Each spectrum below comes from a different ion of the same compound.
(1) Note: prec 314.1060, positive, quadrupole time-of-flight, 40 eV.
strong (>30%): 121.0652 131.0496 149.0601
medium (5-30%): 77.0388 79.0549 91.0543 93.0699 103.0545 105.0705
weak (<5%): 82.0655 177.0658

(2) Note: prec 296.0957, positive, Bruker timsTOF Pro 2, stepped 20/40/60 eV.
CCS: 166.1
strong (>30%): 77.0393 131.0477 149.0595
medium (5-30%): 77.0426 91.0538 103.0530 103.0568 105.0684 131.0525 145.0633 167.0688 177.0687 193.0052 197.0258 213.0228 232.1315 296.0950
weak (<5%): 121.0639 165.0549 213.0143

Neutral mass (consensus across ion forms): 313.0987 from 314.1060 as [M+H]+; 313.0990 from 296.0957 as [M+H-H2O]+
formula	C14H19NO5S
fragments	from the [M+H-H2O]+ precursor, 149.0595 C9H9O2+; 131.0477 C9H7O+; 103.0530 C8H7+; 91.0538 C7H7+; 77.0393 C6H5+
smiles	CCC1(O)CN(S(=O)(=O)c2cc(C(=O)O)c(C)cc2C)C1
